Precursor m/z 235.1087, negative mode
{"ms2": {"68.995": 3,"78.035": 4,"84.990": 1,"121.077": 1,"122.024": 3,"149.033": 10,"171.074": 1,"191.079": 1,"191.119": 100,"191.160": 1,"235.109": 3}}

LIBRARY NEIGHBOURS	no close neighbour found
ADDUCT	[M-H]-
FORMULA	C12H16N2O3
SMILES	CC(C)(C)CNC(=O)c1ccc(C(=O)O)nc1
INSTRUMENT	Orbitrap ID-X
COLLISION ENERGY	30% (normalized)
